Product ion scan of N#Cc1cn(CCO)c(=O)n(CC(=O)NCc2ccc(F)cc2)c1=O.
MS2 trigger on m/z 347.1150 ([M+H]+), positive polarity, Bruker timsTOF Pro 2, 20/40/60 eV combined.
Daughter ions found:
83.0298:5 109.0456:100[C7H6F+] 121.0403:2 151.0510:2 182.0566:2 194.0566:13 222.0518:11[C9H8N3O4+]
CCS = 196.1
